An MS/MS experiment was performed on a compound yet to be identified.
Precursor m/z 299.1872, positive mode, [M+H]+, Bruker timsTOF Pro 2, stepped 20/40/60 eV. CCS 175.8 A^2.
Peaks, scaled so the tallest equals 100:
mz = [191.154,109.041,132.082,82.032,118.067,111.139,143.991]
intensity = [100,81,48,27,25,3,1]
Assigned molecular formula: C17H22N4O. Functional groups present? amide, aniline nitrogen, benzene ring, piperazine, pyrazole. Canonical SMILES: Cc1cccc(N2CCN(C(=O)c3cn[nH]c3C)CC2)c1C. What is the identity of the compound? 1-(2,3-dimethylphenyl)-4-(5-methyl-1H-pyrazole-4-carbonyl)piperazine.
